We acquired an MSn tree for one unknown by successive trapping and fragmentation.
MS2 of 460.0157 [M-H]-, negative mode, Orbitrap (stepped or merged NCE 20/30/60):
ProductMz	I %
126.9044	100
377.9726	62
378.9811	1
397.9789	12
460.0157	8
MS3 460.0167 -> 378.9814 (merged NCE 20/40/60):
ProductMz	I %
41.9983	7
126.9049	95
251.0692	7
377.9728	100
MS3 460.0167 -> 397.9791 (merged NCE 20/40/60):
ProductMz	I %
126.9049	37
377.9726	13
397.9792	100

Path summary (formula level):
C16H16FIN3O4- -(C2H6O2)-> C14H10FIN3O2-
1. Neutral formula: C16H17FIN3O4
2. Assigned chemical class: Pyridinecarboxylic acids and derivatives
3. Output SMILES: Cc1cc(C(=O)NOCCO)c(Nc2ccc(I)cc2F)n(C)c1=O
